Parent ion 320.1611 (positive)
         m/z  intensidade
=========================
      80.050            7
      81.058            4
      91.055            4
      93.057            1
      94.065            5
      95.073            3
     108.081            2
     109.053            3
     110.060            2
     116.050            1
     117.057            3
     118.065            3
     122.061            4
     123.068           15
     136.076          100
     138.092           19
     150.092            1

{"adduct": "[M+H]+", "candidate_formulas": "C8H23ClFN7O3 (+1.0 ppm), C13H22FN3O5 (-1.6 ppm), C16H21N3O4 (+1.9 ppm), C16H21F4NO (-6.6 ppm), C9H18FN9O3 (+6.8 ppm); 30 CHNOPSFCl formulas within 10 ppm", "formula": "C16H21N3O4", "groups": "methoxy; pyridine", "smiles": "CCc1nc(C)ccc1OCc1nnc(C2(OC)CCOC2)o1", "instrument": "Bruker timsTOF Pro 2", "collision_energy": "60 eV", "ccs": "176.1"}
